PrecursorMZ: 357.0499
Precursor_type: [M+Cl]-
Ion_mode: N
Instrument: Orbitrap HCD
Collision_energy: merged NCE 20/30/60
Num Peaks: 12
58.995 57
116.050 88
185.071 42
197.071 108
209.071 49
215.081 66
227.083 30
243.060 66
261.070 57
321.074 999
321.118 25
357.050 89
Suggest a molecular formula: C15H18N2O2S2. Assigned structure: O=C(NCC1(O)CSCCSC1)c1cc2ccccc2[nH]1. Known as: N-[(6-hydroxy-1,4-dithiepan-6-yl)methyl]-1H-indole-2-carboxamide.
